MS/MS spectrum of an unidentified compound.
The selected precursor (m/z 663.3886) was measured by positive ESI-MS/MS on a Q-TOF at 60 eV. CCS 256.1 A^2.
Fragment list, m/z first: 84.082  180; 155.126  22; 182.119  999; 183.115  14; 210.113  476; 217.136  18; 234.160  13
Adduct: [2M+H]+
Which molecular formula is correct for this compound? C18H25N3O3
Library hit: N-methyl-1-(oxolane-2-carbonyl)-N-[(pyridin-4-yl)methyl]piperidine-2-carboxamide
Which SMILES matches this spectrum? CN(Cc1ccncc1)C(=O)C1CCCCN1C(=O)C1CCCO1
